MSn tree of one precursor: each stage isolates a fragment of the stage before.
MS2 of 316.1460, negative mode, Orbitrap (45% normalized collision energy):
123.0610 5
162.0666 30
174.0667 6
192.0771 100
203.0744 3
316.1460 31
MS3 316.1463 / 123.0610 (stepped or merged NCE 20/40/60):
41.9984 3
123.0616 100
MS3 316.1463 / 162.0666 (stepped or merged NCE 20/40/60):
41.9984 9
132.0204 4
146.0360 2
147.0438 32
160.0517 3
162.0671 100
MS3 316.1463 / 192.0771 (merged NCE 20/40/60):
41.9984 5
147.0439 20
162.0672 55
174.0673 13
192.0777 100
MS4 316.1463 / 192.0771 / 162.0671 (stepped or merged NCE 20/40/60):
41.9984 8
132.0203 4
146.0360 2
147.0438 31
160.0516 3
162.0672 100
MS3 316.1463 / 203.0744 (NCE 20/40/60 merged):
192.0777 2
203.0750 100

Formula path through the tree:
C17H19FN3O2-, minus C9H11N3O2 gives C8H8F-
C17H19FN3O2-, minus C9H11FO gives C8H8N3O-
C17H19FN3O2-, minus C8H9F gives C9H10N3O2-, minus CH2O gives C8H8N3O-
Question: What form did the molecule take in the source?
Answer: [M-H]-
Question: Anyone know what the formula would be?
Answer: C17H20FN3O2
Question: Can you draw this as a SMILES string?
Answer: Cc1cc(C(=O)Nc2cc(C3CCOCC3)[nH]n2)cc(C)c1F
